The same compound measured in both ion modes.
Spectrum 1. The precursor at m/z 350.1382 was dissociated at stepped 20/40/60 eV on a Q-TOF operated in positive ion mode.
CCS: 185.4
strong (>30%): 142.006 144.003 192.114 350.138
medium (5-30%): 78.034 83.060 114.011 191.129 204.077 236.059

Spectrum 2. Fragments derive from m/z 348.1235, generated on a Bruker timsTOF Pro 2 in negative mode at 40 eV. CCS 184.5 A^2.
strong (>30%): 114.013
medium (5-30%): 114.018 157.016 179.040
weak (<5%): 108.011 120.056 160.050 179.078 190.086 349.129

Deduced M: 349.1309 from 350.1382 as [M+H]+; 349.1308 from 348.1235 as [M-H]-.
{"formula": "C16H20ClN5O2", "fragments": "from the [M+H]+ precursor, 236.059 C11H11ClN3O+, 192.114 C10H14N3O+, 142.006 C6H5ClNO+, 114.011 C5H5ClN+, 83.060 C4H7N2+", "smiles": "CN1C(=O)CCC(NC(=O)c2cc(Cl)cn2C)C1c1nccn1C"}
